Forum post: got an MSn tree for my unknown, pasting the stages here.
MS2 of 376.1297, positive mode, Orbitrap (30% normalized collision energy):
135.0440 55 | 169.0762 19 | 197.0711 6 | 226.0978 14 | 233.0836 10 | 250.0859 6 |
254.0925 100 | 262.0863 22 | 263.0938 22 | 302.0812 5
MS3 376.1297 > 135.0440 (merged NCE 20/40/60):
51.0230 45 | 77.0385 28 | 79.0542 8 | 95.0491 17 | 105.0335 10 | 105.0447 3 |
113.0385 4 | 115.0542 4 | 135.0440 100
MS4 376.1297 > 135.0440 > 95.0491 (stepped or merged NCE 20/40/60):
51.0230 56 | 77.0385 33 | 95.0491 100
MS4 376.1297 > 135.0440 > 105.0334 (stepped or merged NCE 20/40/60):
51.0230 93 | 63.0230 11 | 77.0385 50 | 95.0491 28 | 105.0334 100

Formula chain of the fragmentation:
C21H18N3O4+ -(C13H11N3O2)-> C8H7O2+ -(C2O)-> C6H7O+
C21H18N3O4+ -(C13H11N3O2)-> C8H7O2+ -(CH2O)-> C7H5O+
Adduct	[M+H]+
Formula	C21H17N3O4
Class	Pyridoindoles
Smiles	O=C1NCC(=O)N2C1Cc1c([nH]c3ccccc13)C2c1ccc2c(c1)OCO2
Name	Nortadalafil
